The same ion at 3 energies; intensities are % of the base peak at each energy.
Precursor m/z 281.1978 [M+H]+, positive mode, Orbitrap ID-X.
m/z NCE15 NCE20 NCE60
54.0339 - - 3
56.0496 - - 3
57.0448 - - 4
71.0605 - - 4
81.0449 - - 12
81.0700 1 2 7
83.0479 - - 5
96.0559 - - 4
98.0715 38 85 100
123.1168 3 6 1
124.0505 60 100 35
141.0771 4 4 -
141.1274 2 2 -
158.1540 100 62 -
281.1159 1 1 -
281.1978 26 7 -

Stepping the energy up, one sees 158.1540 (C9H20NO+) lose its lead to 98.0715 (C4H8N3+).
Fragments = 158.1540 C9H20NO+; 124.0505 C5H6N3O+; 98.0715 C4H8N3+; 81.0449 C4H5N2+
Formula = C14H24N4O2
Smiles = Cn1nccc1NC(=O)NC(C)(CO)C1CCCCC1
Name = 1-(2-cyclohexyl-1-hydroxypropan-2-yl)-3-(1-methyl-1H-pyrazol-5-yl)urea
